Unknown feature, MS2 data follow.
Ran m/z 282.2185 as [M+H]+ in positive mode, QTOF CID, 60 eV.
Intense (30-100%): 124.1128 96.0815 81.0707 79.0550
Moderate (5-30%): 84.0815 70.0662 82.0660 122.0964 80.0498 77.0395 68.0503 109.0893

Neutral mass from [M+H]+: 282.2185 - 1.0073 = 281.2112 Da.
6 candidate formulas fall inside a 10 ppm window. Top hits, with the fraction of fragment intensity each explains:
C8H27N9S +0.7 ppm, 15%
C15H27N3O2 +3.2 ppm, 100%
C8H24FN9O +8.7 ppm, 18%
C10H25F2N7 -9.7 ppm, 18%
Fragment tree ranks C15H27N3O2 first (+3.2 ppm, RDBE 4).
Annotated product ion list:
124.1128 C8H14N+, loss of C7H14N2O2
122.0964 C8H12N+, loss of C7H16N2O2
96.0815 C6H10N+, loss of C9H18N2O2
84.0815 C5H10N+, loss of C10H18N2O2; tetrahydropyridinium (piperidine type)
82.0660 C5H8N+, loss of C10H20N2O2
81.0707 C6H9+, loss of C9H19N3O2
80.0498 C5H6N+, loss of C10H22N2O2
79.0550 C6H7+, loss of C9H21N3O2
70.0662 C4H8N+, loss of C11H20N2O2
Possible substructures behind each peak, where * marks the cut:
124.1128 *C1CCN(C2CC2)CC1
122.0964 *C1CCN(C2CC2)CC1
81.0707 *CC(*)(C)C1CC1
79.0550 *CC(*)(C)C1CC1
These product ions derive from CC(CO)(NC(=O)NC1CCN(C2CC2)CC1)C1CC1, molecular formula C15H27N3O2.
